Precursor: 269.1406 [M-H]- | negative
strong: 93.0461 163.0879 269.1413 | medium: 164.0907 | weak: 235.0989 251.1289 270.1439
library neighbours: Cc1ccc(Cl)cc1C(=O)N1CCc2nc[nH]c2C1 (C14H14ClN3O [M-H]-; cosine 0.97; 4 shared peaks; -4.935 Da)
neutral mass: 270.1481
candidate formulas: C15H18N4O (-0.7 ppm), C10H18F4N4 (+4.1 ppm), C12H19FN4O2 (-4.9 ppm), C12H24F2O2S (+5.1 ppm), C14H23ClN2O (-7.5 ppm); 17 CHNOPSFCl formulas within 10 ppm
formula: C15H18N4O
precursor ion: C15H17N4O-
fragments: 163.0879 C9H11N2O-; 93.0461 C5H5N2-
rdbe: 9
smiles: CN(C)c1cccc(C(=O)N2CCc3nc[nH]c3C2)c1
instrument: Bruker timsTOF Pro 2
collision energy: 20/40/60 eV combined
ccs: 165.1
